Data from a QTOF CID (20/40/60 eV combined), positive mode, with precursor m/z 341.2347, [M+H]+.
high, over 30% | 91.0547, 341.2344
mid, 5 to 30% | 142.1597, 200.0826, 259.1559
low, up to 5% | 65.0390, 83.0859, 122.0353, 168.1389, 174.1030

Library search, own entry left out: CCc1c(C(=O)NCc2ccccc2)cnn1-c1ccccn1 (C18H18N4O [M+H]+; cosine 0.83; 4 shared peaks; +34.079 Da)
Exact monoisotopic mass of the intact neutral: 340.2263
Possible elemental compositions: C19H33ClN2O (-2.1 ppm), C20H28N4O (+3.3 ppm), C10H26F2N10O (+4.4 ppm), C13H25FN10 (+7.8 ppm); 20 CHNOPSFCl formulas within 10 ppm
Molecular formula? C20H28N4O
Which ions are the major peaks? 259.1559 C14H19N4O+, 200.0826 C11H10N3O+, 142.1597 C9H20N+, 91.0547 C7H7+, 83.0859 C6H11+
Q: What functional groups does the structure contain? urea; benzene ring; pyrazole
Structural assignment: C(c1ccccc1)n1cc(NC(=O)N(CCC)C2CCCCC2)cn1
